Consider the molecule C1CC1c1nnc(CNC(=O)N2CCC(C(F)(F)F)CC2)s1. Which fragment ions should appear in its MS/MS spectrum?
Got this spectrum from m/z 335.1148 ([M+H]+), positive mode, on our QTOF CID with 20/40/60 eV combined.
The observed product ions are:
85.0120, 0.12;
97.0459, 0.09;
99.0148, 0.04;
112.0229, 0.02;
117.0523, 0.06;
118.0476, 0.06;
138.0538, 0.03;
139.0335, 0.44;
154.0847, 0.30;
180.0641, 0.10;
182.0393, 1.00;
335.1153, 0.35
CCS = 176.8
